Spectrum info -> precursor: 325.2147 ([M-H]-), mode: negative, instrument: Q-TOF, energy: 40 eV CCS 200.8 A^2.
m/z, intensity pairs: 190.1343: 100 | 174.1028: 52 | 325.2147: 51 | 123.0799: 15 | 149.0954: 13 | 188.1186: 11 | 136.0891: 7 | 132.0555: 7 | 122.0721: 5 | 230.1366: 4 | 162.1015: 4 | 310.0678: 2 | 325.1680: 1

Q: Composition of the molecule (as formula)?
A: C18H26N6
Q: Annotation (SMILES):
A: Cc1cnc(C)c(N2CC(c3nc(C(C)C)n[nH]3)C(C3CC3)C2)n1
